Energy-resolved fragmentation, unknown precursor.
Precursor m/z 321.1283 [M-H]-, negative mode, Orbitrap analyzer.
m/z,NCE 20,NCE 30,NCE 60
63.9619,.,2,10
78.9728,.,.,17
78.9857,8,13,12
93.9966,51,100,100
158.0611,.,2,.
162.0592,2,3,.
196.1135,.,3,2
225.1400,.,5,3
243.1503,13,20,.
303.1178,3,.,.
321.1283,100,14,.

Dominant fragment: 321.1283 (C16H21N2O3S-) at low energy, 93.9966 (CH4NO2S-) at high energy.
{"fragments": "243.1503 C15H19N2O-; 93.9966 CH4NO2S-; 78.9857 CH3O2S-; 78.9728 HNO2S-", "formula": "C16H22N2O3S", "smiles": "CS(=O)(=O)N1CCC(C(=O)NC2(c3ccccc3)CC2)CC1"}
